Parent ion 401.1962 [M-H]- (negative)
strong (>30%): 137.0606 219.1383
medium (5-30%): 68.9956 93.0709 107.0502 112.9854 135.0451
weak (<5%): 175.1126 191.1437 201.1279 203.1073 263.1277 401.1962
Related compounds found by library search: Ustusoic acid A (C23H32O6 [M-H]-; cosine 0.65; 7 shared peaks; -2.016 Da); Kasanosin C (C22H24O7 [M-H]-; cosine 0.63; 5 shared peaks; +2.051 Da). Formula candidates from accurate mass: C17H31FN6S2 (-0.2 ppm), C23H30O6 (-1.9 ppm), C12H32ClN8O3P (+2.8 ppm), C16H35O9P (+4.0 ppm), C19H31F5OS (+4.7 ppm); 48 CHNOPSFCl formulas within 5 ppm. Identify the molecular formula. C23H30O6. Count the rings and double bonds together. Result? 9. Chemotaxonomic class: Fatty acid esters. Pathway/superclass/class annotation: Terpenoids / Sesquiterpenoids. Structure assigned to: Ustusoic acid B. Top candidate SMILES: C(C)=CC=CC=CC(=O)OC1C=C(C=O)C(O)(C(=O)O)C2(C)CCCC(C)(C)C12. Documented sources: Aspergillus ustus. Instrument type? Orbitrap ID-X, MSn scans merged into one pseudo-MS2. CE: NCE 20/30/40/60 merged.
